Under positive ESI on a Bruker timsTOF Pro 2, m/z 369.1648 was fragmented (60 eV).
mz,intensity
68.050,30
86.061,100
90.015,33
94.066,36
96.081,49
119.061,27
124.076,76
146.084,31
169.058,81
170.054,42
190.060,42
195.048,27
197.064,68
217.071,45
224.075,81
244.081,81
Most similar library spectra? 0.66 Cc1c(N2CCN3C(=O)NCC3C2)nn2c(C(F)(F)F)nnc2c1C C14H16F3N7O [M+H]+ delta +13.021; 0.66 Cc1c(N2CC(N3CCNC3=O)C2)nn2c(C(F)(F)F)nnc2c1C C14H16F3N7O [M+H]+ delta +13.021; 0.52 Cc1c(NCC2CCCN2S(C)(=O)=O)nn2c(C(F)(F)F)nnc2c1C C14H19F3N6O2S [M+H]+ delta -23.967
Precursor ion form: [M+H]+
Best-fit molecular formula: C16H19F3N6O
SMILES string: Cc1c(N2CCC(N3CCCC3=O)C2)nn2c(C(F)(F)F)nnc2c1C
